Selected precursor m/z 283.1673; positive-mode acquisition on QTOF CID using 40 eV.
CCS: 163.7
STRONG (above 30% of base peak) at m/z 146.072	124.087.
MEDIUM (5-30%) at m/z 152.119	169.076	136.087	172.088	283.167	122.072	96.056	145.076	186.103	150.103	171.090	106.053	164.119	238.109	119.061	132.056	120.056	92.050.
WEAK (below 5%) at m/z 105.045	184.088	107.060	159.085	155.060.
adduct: [M+H]+
formula: C15H18N6
groups: aniline nitrogen, nitrile, pyridine, piperidine
smiles: CCn1cnnc1C1CCCN(c2cccnc2C#N)C1
